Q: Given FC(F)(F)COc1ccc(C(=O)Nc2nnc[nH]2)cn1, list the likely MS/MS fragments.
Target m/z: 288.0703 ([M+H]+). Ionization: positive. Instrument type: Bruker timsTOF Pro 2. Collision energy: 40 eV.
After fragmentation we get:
(93.022 16.0) (95.013 3.7) (107.037 2.6) (111.031 6.4) (133.040 4.3) (136.037 12.2) (148.037 2.8)(C6H5F3N+) (149.021 2.6) (176.033 25.3)(C7H5F3NO+) (178.047 2.9)(C7H7F3NO+) (204.027 100.0)(C8H5F3NO2+) (270.060 23.4)(C10H7F3N5O+)
